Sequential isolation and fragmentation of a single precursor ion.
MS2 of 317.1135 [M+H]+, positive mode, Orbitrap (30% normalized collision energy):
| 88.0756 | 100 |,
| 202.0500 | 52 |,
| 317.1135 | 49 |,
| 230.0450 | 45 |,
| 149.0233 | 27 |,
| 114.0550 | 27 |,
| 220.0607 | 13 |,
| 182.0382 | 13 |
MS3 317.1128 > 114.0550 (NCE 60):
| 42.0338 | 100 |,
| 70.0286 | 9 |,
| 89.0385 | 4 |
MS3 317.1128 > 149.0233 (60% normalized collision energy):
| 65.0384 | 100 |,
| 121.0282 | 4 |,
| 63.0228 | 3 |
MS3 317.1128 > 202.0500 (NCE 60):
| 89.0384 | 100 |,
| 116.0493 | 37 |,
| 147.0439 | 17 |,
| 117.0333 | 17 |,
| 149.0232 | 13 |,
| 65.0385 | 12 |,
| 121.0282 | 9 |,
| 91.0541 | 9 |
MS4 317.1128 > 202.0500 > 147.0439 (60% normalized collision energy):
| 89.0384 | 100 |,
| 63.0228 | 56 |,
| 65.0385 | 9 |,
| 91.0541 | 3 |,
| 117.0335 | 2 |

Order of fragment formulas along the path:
C16H17N2O5+ -(C11H9NO3)-> C5H8NO2+
C16H17N2O5+ -(C5H9NO2)-> C11H8NO3+ -(C2HNO)-> C9H7O2+
1. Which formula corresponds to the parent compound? C16H16N2O5
2. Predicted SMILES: O=C(Cc1cc(-c2ccc3c(c2)OCO3)on1)N1CCOCC1
